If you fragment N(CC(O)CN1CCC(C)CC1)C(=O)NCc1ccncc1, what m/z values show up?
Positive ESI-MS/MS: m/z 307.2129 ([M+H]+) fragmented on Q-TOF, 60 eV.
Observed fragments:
70.066	5	C4H8N+
80.051	5	C5H6N+
92.050	27	C6H6N+
93.058	49	C6H7N+
94.066	23	C6H8N+
96.082	19	C6H10N+
100.113	8	C6H14N+
107.061	4	C6H7N2+
110.098	31	C7H12N+
112.113	63	C7H14N+
126.129	8	C8H16N+
135.056	100	C7H7N2O+
138.129	28	C9H16N+
156.139	12	C9H18NO+
